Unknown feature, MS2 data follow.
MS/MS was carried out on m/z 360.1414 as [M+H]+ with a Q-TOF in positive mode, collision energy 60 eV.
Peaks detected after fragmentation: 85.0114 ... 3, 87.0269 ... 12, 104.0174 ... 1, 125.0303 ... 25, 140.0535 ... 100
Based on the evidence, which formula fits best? C15H25N3O3S2. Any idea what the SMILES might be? CCc1cnc(C(C)NC(=O)N2CCC(C)(C)S(=O)(=O)CC2)s1.
